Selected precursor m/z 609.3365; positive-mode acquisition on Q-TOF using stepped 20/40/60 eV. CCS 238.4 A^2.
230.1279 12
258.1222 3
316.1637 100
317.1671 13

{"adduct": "[2M+Na]+", "formula": "C15H23N3O3", "fragments": "316.1637 C15H23N3NaO3+; 258.1222 C12H17N3NaO2+; 230.1279 C13H16N3O+", "smiles": "O=C(N1CC2CCCC2(c2nnc(CC)o2)C1)C(C)(C)O"}
